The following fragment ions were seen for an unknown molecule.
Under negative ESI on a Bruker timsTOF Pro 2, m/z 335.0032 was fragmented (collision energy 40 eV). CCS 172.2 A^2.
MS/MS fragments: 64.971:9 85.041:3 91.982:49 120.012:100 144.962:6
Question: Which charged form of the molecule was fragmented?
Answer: [M-H]-
Question: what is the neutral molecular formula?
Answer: C12H14Cl2N2O3S
Question: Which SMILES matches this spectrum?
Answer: O=S1(=O)CCCN1CCNC(=O)c1cc(Cl)cc(Cl)c1
Question: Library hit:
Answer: 3,5-dichloro-N-[2-(1,1-dioxo-1lambda6,2-thiazolidin-2-yl)ethyl]benzamide
